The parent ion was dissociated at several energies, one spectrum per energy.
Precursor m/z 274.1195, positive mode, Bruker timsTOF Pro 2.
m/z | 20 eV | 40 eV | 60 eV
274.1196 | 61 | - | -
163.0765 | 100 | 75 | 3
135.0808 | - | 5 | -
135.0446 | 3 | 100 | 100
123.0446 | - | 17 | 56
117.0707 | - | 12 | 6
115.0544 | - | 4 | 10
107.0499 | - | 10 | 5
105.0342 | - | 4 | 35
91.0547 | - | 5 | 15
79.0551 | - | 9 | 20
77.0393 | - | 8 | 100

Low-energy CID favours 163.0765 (C10H11O2+), whereas high-energy CID favours 135.0446 (C8H7O2+).
adduct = [M+H]+
fragments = 163.0765 C10H11O2+, 135.0446 C8H7O2+, 123.0446 C7H7O2+, 117.0707 C9H9+, 115.0544 C9H7+, 105.0342 C7H5O+, 91.0547 C7H7+, 79.0551 C6H7+
formula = C14H15N3O3
smiles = Oc1cc(NCc2ccc3c(c2)OCCCO3)ncn1
